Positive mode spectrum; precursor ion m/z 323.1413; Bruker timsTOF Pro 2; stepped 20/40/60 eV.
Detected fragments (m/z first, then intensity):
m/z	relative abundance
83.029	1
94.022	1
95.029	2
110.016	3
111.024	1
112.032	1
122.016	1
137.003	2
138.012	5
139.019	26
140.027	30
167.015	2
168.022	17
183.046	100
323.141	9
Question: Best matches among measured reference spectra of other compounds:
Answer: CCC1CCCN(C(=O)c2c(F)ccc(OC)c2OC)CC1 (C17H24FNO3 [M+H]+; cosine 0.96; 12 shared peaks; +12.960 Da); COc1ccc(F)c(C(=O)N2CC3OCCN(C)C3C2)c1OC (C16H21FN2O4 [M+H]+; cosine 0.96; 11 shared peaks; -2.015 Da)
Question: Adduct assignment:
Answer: [M+H]+
Question: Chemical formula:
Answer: C16H19FN2O4
Question: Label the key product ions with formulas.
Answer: 183.046 C9H8FO3+; 140.027 C7H5FO2+; 139.019 C7H4FO2+; 138.012 C7H3FO2+
Question: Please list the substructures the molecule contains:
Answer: amide, lactam, methoxy, benzene ring, piperidine, aryl fluoride
Question: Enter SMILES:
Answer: COc1ccc(F)c(C(=O)N2CCCC3C(=O)NCC32)c1OC
